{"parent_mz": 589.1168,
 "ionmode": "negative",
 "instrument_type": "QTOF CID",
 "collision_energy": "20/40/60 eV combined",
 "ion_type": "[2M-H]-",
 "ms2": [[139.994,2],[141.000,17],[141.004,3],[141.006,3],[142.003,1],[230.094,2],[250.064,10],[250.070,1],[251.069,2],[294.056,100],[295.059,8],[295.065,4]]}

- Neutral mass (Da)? 295.0627
- Which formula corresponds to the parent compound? C12H13N3O4S
- What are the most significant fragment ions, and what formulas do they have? 141.000 C6H5O2S-
- RDBE: 8
- Substructures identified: carboxylic acid, sulfonamide, benzene ring, pyrazole
- Elucidated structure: CCn1cc(NS(=O)(=O)c2ccc(C(=O)O)cc2)cn1
